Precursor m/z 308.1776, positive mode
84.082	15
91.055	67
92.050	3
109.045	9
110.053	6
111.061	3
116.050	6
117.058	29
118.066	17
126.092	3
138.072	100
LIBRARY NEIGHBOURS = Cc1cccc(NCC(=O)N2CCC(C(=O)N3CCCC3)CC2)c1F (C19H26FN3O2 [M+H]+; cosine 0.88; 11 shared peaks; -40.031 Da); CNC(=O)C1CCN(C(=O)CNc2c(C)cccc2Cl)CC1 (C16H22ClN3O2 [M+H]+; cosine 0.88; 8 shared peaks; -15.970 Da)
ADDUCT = [M+H]+
FORMULA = C16H22FN3O2
PRECURSOR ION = C16H23FN3O2+
FRAGMENTS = 138.072 C8H9FN+; 118.066 C8H8N+; 84.082 C5H10N+
GROUPS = amide, aniline nitrogen, benzene ring, piperidine, aryl fluoride
SMILES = CC(=O)N1CCC(NC(=O)CNc2cccc(C)c2F)CC1
INSTRUMENT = Bruker timsTOF Pro 2
COLLISION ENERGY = 60 eV
CCS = 169.0
